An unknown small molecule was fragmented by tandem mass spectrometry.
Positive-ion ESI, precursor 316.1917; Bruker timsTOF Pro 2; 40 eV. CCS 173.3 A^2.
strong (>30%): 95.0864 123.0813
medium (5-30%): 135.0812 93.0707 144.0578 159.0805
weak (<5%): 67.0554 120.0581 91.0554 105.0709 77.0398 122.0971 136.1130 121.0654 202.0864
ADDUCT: [M+H]+
NEUTRAL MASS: 315.1834
PRECURSOR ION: C19H26NO3+
FRAGMENTS: 144.0578 C10H8O+; 135.0812 C9H11O+; 123.0813 C8H11O+; 95.0864 C7H11+; 93.0707 C7H9+
FORMULA: C19H25NO3
RDBE: 8
GROUPS: amide, alcohol, methoxy, benzene ring, pyrrolidine
NAME: 2-cyclopentylidene-1-[4-hydroxy-2-(3-methoxyphenyl)pyrrolidin-1-yl]propan-1-one
SMILES: COc1cccc(C2CC(O)CN2C(=O)C(C)=C2CCCC2)c1
